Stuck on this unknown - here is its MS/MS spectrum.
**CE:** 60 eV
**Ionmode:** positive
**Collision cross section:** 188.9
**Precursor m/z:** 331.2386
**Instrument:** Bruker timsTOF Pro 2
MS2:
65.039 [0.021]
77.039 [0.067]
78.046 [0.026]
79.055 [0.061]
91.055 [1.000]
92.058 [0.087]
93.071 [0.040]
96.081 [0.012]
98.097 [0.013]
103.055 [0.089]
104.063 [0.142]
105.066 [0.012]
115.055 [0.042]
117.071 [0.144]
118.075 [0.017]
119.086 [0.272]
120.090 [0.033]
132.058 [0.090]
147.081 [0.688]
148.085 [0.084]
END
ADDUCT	[M+H]+
NEUTRAL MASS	330.2307
PRECURSOR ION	C20H31N2O2+
FRAGMENTS	147.081 C10H11O+; 119.086 C9H11+; 91.055 C7H7+
DIAGNOSTIC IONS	91.055 = benzyl/tropylium; 77.039 = phenyl
FORMULA	C20H30N2O2
RDBE	7
GROUPS	amide; benzene ring; piperidine
SMILES	N(CC1CCCN(C(=O)c2ccc(C(C)C)cc2)C1)C(=O)C(C)C
